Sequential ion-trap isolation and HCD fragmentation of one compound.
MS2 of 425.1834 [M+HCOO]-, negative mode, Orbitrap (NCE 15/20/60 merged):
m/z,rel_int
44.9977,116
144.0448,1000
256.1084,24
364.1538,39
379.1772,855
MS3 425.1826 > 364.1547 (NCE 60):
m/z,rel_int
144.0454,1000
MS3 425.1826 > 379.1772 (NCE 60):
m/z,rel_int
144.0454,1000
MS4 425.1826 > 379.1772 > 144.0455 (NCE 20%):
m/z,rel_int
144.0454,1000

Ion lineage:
C22H25N4O5- -(CH2O2)-> C21H23N4O3- -(C12H17N3O2)-> C9H6NO-
{"formula": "C21H24N4O3", "smiles": "COc1ccc2[nH]cc(CC(=O)N3CCN(C(=O)c4cccn4C)CC3)c2c1"}
